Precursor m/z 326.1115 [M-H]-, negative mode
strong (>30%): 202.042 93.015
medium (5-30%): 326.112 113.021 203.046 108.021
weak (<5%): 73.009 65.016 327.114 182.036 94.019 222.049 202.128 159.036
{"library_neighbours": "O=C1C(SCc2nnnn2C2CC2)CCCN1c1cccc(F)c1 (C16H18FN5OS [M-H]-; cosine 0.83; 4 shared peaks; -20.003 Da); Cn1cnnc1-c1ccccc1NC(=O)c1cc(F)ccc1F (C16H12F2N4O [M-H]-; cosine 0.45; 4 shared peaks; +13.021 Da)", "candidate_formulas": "C10H17ClF3N7 (+0.5 ppm), C18H15F2N3O (+1.4 ppm), C11H18N7O3P (-6.4 ppm); 51 CHNOPSFCl formulas within 10 ppm", "formula": "C18H15F2N3O", "precursor_ion": "C18H14F2N3O-", "smiles": "O=C(Nc1ccnn1CCc1ccccc1)c1ccc(F)cc1F", "instrument": "Bruker timsTOF Pro 2", "collision_energy": "20/40/60 eV combined", "ccs": "175.2"}
